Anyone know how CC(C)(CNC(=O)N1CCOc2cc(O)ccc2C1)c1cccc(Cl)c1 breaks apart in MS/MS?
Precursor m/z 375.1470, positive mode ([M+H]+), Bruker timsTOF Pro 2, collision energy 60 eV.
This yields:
big peaks [above 30% of base peak]: 123.0447 [C7H7O2+], 125.0161 [C7H6Cl+], 137.0603 [C8H9O2+]. mid-size peaks [5-30%]: 121.0654 [C8H9O+], 109.0655 [C7H9O+], 91.0544 [C7H7+], 107.0497 [C7H7O+], 95.0498 [C6H7O+].
Collision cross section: 180.0
